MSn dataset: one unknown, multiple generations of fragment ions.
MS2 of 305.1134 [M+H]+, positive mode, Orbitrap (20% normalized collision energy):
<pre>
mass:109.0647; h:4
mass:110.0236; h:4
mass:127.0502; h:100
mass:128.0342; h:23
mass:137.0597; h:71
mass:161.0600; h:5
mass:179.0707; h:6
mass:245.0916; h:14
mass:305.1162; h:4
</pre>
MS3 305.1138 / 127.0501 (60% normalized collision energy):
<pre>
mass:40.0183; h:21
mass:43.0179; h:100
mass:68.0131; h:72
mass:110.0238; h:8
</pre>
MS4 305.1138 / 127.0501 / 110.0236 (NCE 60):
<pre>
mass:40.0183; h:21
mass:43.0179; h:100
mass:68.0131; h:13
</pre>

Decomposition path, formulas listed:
C15H17N2O5+, minus C10H10O3 gives C5H7N2O2+, minus H3N gives C5H4NO2+
1. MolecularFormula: C15H16N2O5
2. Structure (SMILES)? COc1cccc(C(CC(=O)O)NC(=O)c2ncoc2C)c1
